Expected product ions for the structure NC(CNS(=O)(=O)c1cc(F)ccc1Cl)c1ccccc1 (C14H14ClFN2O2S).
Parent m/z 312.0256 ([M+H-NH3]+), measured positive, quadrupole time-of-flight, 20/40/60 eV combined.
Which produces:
74.015 6, 91.055 50, 93.014 4, 94.021 3, 108.985 22, 116.991 2, 117.058 13, 118.066 100, 128.991 64, 156.997 11, 192.953 9, 312.025 8
CCS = 160.2
